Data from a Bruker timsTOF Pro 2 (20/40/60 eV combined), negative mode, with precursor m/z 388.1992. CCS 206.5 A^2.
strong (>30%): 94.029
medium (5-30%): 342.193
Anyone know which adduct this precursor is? [M+HCOO]-
Empirical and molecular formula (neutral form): C18H25N5O2
Give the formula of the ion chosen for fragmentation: C19H26N5O4-
Losses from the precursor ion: CH2O2 (formic acid from the adduct) to 342.193
Connectivity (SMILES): c1ncn(C)c1C1CN(C)CC1NC(=O)CCCOc1cccnc1
Name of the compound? N-[(3S,4R)-1-methyl-4-(1-methyl-1H-imidazol-5-yl)pyrrolidin-3-yl]-4-(pyridin-3-yloxy)butanamide
